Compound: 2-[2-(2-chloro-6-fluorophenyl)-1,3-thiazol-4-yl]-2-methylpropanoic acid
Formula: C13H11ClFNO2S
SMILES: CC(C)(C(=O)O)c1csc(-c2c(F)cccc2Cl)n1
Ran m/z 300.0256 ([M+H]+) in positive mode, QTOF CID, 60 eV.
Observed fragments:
Major [30-100%] at m/z 65.0396,84.0035,97.0111,156.0016.
Moderate [5-30%] at m/z 70.9958,99.0268,100.0188,120.0250,135.9952,143.0065,164.0015,172.9626,237.9884 [C11H6ClFNS+],254.0198 [C12H10ClFNS+].
Minor [0-5%] at m/z 124.0234,174.0716,198.0383,199.0445 [C12H9NS+],204.0274 [C11H7FNS+],208.0329.
CCS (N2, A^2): 157.9
